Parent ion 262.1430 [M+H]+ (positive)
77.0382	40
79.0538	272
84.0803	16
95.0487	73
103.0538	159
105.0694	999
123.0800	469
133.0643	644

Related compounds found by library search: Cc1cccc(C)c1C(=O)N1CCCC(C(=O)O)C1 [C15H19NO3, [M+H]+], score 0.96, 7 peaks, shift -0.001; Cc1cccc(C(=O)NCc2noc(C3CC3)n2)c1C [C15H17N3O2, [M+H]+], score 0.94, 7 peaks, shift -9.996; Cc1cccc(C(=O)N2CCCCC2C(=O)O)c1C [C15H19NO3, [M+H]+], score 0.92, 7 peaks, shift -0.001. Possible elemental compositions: C10H20ClN5O (+0.3 ppm), C10H19F4NO2 (+2.0 ppm), C13H21F2NS (-2.1 ppm), C15H19NO3 (-2.9 ppm), C8H16FN7O2 (+3.0 ppm); 6 CHNOPSFCl formulas within 5 ppm. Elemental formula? C15H19NO3. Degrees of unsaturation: 7. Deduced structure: C(=O)(O)C1CCCN(C(=O)c2cc(C)cc(C)c2)C1. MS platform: Orbitrap ID-X. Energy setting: NCE 60.
